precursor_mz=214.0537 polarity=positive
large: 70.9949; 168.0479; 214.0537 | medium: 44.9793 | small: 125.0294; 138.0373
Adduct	[M+H]+
Formula	C9H11NO3S
Precursor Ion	C9H12NO3S+
Fragments	168.0479 C8H10NOS+; 125.0294 C6H7NS+
Rdbe	5
Smiles	O=C(O)Cc1csc(C2CCOC2)n1
Instrument	Orbitrap ID-X
Collision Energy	NCE 20/30/60 merged
